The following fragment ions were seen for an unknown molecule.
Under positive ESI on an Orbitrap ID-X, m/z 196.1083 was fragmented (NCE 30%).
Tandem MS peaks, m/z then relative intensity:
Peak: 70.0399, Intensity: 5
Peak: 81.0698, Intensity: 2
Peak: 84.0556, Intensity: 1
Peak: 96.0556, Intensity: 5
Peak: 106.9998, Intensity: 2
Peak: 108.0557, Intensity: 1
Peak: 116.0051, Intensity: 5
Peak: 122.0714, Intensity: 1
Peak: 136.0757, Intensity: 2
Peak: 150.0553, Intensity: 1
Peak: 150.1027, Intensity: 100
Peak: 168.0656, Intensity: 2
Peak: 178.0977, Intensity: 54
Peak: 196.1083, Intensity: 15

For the [M+H]+ case the neutral comes to 196.1083 - 1.0073 = 195.1010 Da.
Candidate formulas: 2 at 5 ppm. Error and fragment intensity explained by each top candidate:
C9H13N3O2 +1.3 ppm, 95%
C6H14FN3O3 -4.6 ppm, 0%
Anyone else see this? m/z 150.1027 fits C8H12N3+ from C9H13N3O2 but nothing from C6H14FN3O3.
Fragment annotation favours C9H13N3O2, with a +1.3 ppm error and RDBE of 5.
Can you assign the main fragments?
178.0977 C9H12N3O+, loss of water (H2O)
150.1027 C8H12N3+, loss of formic acid (or H2O + CO) (CH2O2)
96.0556 C4H6N3+, loss of C5H8O2
70.0399 C2H4N3+, loss of C7H10O2
Parts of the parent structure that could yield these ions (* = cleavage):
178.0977 *C(=O)C1CCC(c2ncn[nH]2)CC1
150.1027 *C1CCC(c2ncn[nH]2)CC1
70.0399 *c1ncn[nH]1
Answer: C9H13N3O2, O=C(O)C1CCC(c2ncn[nH]2)CC1
